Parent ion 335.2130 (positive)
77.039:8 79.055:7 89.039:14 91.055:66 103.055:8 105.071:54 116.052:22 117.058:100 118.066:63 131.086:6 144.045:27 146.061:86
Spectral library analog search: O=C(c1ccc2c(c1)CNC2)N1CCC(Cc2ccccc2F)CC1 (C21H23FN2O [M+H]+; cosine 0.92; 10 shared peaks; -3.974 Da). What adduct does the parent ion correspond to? [M+H]+. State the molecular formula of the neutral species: C22H26N2O. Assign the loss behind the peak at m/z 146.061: C13H19N. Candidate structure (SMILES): c1cc2c(cc1C(=O)N1CCCC1(C)Cc1cccc(C)c1)CNC2. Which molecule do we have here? 5-{2-methyl-2-[(3-methylphenyl)methyl]pyrrolidine-1-carbonyl}-2,3-dihydro-1H-isoindole. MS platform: Bruker timsTOF Pro 2. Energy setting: 60 eV. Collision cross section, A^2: 183.3.
